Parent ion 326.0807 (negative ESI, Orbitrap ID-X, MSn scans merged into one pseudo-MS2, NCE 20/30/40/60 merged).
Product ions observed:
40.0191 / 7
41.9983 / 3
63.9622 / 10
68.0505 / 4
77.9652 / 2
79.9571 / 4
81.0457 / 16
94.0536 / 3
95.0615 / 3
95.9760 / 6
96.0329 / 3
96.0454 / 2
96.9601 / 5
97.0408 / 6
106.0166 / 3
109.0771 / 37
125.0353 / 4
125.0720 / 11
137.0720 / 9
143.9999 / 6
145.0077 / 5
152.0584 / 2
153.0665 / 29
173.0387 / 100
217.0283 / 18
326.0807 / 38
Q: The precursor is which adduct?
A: [M-H]-
Q: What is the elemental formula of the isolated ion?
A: C13H16N3O5S-
Q: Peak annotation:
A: 217.0283 C7H9N2O4S-; 173.0387 C6H9N2O2S-; 153.0665 C7H9N2O2-; 137.0720 C7H9N2O-; 125.0720 C6H9N2O-; 109.0771 C6H9N2-; 63.9622 O2S-; 40.0191 C2H2N-
Q: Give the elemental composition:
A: C13H17N3O5S
Q: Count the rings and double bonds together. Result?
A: 7
Q: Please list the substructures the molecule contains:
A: ester, sulfonamide
Q: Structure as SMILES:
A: CCN1C=C(C(=O)OCc2c(C)noc2C)C(C)=NS1(=O)=O
Q: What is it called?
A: (3,5-DIMETHYL-4-ISOXAZOLYL)METHYL 2-ETHYL-5-METHYL-2H-1,2,6-THIADIAZINE-4-CARBOXYLATE 1,1-DIOXIDE
